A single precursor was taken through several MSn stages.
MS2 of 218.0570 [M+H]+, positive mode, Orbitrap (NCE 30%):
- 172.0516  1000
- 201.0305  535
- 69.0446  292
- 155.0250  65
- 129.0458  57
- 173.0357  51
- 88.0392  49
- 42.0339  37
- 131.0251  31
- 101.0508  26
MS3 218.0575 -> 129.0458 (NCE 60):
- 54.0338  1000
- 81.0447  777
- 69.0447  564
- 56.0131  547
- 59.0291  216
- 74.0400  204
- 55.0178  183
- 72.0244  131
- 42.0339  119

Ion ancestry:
C7H9FN3O4+ -(C2H3NO3)-> C5H6FN2O+
{"formula": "C7H8FN3O4", "smiles": "NC(Cn1cc(F)c(=O)[nH]c1=O)C(=O)O", "name": "(S)-(-)-5-fluorowillardiine"}
